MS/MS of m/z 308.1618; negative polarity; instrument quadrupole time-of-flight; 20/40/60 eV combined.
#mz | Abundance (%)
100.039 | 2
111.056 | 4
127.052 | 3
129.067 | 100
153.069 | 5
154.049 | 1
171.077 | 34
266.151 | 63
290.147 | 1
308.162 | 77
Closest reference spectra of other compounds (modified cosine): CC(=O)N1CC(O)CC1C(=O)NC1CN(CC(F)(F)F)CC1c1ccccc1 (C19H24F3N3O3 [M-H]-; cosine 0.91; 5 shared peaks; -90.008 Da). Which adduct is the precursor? [M-H]-. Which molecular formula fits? C15H23N3O4. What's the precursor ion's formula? C15H22N3O4-. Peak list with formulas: 266.151 C13H20N3O3-; 171.077 C7H11N2O3-; 153.069 C7H9N2O2-; 129.067 C5H9N2O2-; 111.056 C5H7N2O-. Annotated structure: c1(CC)onc(CC)c1CNC(=O)C1CC(O)CN1C(C)=O.
